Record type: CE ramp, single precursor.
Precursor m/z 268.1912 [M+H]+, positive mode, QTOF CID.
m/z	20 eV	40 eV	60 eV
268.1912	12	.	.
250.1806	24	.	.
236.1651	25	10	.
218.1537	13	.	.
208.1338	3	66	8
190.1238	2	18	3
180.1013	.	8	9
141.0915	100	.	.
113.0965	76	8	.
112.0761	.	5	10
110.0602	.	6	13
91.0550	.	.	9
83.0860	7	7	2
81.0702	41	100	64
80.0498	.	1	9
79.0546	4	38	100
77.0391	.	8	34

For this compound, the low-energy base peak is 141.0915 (C8H13O2+) and the high-energy base peak is 79.0546 (C6H7+).
Give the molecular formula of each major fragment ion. 250.1806 C15H24NO2+, 236.1651 C14H22NO2+, 218.1537 C14H20NO+, 208.1338 C12H18NO2+, 190.1238 C12H16NO+, 141.0915 C8H13O2+, 113.0965 C7H13O+, 110.0602 C6H8NO+
What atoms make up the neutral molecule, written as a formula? C15H25NO3
Give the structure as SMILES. COCCC1(C(=O)N2CCC(O)(C3CC3)C2)CCC1
